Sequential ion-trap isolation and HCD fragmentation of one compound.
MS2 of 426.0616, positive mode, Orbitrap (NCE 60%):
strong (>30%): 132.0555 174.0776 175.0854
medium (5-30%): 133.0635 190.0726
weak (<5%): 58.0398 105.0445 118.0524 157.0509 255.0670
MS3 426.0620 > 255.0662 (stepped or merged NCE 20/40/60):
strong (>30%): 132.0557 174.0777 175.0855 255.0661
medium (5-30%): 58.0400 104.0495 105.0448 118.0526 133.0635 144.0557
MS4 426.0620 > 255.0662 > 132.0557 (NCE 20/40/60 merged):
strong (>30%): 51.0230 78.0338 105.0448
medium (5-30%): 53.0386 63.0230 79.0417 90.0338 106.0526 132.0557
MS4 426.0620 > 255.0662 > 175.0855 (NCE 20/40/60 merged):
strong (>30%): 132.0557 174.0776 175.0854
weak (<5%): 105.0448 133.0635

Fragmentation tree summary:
C15H14F2N7O2S2+ -(C7H3F2NS)-> C8H11N6O2S+ -(H2NO2S)-> C8H9N5+
Q: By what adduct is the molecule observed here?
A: [M+H]+
Q: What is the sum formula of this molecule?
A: C15H13F2N7O2S2
Q: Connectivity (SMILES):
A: N(c1ccc(S(N)(=O)=O)cc1)c1nc(N)n(C(=S)Nc2c(F)cccc2F)n1
Q: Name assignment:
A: Cdk1/2 Inhibitor III
